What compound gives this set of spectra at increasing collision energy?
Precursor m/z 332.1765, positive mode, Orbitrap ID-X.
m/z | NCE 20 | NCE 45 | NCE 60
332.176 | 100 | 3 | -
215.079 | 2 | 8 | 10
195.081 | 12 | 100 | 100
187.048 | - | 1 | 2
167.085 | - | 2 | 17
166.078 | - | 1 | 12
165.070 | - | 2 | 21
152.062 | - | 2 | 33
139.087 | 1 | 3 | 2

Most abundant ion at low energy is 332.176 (C21H22N3O+); at high energy it is 195.081 (C14H11O+).
Adduct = [M+H]+
Formula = C21H21N3O
Smiles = Cn1nc2c(c1NC(=O)c1ccc(Cc3ccccc3)cc1)CCC2
